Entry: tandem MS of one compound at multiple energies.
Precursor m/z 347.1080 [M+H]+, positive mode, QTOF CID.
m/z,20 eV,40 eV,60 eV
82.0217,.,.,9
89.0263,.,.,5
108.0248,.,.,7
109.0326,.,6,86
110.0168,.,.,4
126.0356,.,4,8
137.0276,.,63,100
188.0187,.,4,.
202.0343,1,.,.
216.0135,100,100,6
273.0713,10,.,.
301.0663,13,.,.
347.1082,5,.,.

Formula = C14H19FN2O5S
Smiles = CCOC(=O)CN(CC)C(=O)c1ccc(F)c(NS(C)(=O)=O)c1
